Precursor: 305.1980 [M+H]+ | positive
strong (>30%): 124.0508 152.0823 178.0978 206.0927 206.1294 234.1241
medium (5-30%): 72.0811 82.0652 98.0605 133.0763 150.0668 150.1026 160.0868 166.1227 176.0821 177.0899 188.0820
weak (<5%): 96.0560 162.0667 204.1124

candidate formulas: C13H25FN4O3 (-1.1 ppm), C16H24N4O2 (+2.6 ppm), C11H24F4N4O (+6.9 ppm), C15H28O6 (+7.0 ppm), C13H28N4O2S (-8.5 ppm); 12 CHNOPSFCl formulas within 10 ppm
formula: C16H24N4O2
precursor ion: C16H25N4O2+
smiles: c1(OCC)cncc(N2CCC(C(=O)N3CCCC3)CC2)n1
instrument: Bruker timsTOF Pro 2
collision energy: 40 eV
ccs: 176.7
